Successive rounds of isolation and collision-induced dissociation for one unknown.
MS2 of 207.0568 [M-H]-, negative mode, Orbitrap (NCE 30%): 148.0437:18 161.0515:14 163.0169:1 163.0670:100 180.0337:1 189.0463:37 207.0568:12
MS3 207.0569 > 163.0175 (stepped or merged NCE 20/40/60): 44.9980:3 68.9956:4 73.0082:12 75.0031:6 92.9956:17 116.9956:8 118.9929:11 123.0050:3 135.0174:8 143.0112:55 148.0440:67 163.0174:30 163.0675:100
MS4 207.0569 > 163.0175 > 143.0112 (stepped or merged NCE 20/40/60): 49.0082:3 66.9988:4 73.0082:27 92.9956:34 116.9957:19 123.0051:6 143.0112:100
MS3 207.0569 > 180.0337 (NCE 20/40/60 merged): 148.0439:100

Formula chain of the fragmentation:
C10H8FN2O2- -(C2H3)-> C8H5FN2O2-
1. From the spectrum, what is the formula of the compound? C10H9FN2O2
2. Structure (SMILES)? n1c(CCC(=O)O)[nH]c2cccc(F)c12
